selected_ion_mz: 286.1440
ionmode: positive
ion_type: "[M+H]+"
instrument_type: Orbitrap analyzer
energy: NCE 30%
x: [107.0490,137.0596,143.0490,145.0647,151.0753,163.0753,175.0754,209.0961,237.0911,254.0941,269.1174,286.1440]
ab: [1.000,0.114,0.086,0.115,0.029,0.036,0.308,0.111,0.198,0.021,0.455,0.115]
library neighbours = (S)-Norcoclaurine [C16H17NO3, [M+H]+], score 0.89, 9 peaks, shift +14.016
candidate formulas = C17H19NO3 (+0.8 ppm), C12H22F3NOS (-2.4 ppm), C11H25Cl2N3O (-2.6 ppm); 13 CHNOPSFCl formulas within 5 ppm
formula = C17H19NO3
neutral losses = H3N (ammonia) to 269.1174
diagnostic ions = 107.0490 = hydroxybenzyl
groups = phenol; methoxy; secondary amine; benzene ring
smiles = COc1cc2c(cc1O)C(Cc1ccc(O)cc1)NCC2
name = Coclaurine
